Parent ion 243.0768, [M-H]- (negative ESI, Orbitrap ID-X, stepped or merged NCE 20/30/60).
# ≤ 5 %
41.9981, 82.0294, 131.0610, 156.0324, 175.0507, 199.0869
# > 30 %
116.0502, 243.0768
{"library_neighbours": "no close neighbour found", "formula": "C13H12N2O3", "fragments": "156.0324 C9H4N2O-; 131.0610 C8H7N2-; 116.0502 C8H6N-", "smiles": "c1ccc(C#N)cc1CN1C(=O)CCC1C(=O)O"}
